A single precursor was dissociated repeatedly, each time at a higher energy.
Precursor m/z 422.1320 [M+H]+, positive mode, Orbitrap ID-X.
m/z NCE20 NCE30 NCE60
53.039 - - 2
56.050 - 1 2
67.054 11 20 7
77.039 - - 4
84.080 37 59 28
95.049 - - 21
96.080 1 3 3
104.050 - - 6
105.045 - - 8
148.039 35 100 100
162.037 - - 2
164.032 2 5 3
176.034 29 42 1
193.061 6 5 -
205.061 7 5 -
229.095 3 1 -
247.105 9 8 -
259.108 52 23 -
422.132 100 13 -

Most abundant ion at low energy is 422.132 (C20H19F3N3O4+); at high energy it is 148.039 (C8H6NO2+).
Fragments	259.108 C14H15N2O3+; 176.034 C9H6NO3+; 148.039 C8H6NO2+; 95.049 C6H7O+; 84.080 C5H10N+; 67.054 C5H7+
Formula	C20H18F3N3O4
Smiles	O=C(Cn1c(=O)oc2ccccc21)N1CCC(COc2cccc(C(F)(F)F)n2)C1
